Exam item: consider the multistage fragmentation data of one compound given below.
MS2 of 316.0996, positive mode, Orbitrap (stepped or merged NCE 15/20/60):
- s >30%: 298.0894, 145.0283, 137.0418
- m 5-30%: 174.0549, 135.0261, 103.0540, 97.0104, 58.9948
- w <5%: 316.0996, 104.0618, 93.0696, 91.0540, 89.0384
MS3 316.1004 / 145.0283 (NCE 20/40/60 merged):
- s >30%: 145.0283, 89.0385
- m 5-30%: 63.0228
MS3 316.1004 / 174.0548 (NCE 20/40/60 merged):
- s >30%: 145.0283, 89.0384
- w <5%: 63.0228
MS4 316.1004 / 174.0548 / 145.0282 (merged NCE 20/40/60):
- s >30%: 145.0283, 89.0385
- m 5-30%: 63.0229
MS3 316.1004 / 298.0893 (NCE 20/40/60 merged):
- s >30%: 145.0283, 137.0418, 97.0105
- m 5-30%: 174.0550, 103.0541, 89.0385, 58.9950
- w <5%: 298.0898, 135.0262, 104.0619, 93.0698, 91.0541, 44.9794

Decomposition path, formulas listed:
C17H18NO3S+, minus C8H13NOS gives C9H5O2+
C17H18NO3S+, minus C7H10OS gives C10H8NO2+, minus CH3N gives C9H5O2+
C17H18NO3S+, minus H2O gives C17H16NO2S+
Fragmented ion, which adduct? [M+H]+. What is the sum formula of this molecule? C17H17NO3S. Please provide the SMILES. CC(O)(CNC(=O)c1cc2ccccc2o1)Cc1ccsc1.
